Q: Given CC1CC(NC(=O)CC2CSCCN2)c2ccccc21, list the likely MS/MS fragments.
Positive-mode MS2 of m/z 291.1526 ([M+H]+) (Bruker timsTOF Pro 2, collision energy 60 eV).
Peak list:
74.006[15] C2H4NS+,
91.054[100] C7H7+,
102.038[17] C4H8NS+,
103.055[3] C8H7+,
115.055[10] C9H7+,
116.063[19] C9H8+,
128.063[3] C10H8+,
129.071[12] C10H9+,
131.086[38] C10H11+
CCS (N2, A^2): 177.0
